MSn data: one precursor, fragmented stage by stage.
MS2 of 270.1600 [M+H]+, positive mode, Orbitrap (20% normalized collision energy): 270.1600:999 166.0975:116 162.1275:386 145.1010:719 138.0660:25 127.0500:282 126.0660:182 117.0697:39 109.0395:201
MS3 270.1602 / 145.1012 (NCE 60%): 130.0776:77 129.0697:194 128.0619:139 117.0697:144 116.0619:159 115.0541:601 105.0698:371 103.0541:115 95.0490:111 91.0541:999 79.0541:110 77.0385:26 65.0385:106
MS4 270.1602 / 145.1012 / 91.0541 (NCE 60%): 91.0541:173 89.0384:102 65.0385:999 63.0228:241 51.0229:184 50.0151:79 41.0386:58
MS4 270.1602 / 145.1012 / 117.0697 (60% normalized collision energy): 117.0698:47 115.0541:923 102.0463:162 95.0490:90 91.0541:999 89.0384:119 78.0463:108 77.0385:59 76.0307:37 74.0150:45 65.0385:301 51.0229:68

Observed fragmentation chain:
C16H20N3O+, minus C5H7N3O gives C11H13+, minus C4H6 gives C7H7+
C16H20N3O+, minus C5H7N3O gives C11H13+, minus C2H4 gives C9H9+
Formula	C16H19N3O
Smiles	C(C)C1Cc2ccccc2CN1C(=O)c1cc(C)[nH]n1
